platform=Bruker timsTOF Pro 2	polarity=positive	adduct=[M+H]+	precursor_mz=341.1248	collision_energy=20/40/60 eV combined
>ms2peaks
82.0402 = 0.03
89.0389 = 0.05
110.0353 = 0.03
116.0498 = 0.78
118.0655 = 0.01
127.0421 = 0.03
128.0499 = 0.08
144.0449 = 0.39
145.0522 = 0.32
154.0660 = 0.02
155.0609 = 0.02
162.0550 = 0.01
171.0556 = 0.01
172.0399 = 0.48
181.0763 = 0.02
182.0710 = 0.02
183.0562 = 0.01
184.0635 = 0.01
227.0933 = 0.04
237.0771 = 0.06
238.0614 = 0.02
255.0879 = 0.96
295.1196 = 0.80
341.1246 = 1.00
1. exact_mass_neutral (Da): 340.1172
2. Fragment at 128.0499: C9H6N+
3. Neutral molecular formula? C17H16N4O4
4. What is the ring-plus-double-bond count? 12
5. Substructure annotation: carboxylic acid; amide; phenol; benzene ring; pyridine; pyrazole
6. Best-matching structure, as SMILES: c1ccc2c(C(=O)Nc3cnn(C(C)(C)C(=O)O)c3)cc(O)nc2c1
7. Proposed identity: 2-[4-(2-hydroxyquinoline-4-amido)-1H-pyrazol-1-yl]-2-methylpropanoic acid
